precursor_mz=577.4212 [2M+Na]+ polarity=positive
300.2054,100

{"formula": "C16H27N3O", "fragments": "300.2054 C16H27N3NaO+", "rdbe": "5", "instrument": "Bruker timsTOF Pro 2", "collision_energy": "stepped 20/40/60 eV", "ccs": "242.6"}
